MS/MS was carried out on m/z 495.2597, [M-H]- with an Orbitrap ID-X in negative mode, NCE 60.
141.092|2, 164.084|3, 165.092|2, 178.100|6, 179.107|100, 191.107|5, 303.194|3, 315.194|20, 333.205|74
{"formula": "C26H40O9", "fragments": "315.194 C20H27O3-; 191.107 C12H15O2-; 179.107 C11H15O2-; 178.100 C11H14O2-; 164.084 C10H12O2-", "smiles": "CC(C)c1cc2c(c(O)c1OC1OC(CO)C(O)C(O)C1O)CC1(O)CCC(O)C(C)(C)C1CC2"}
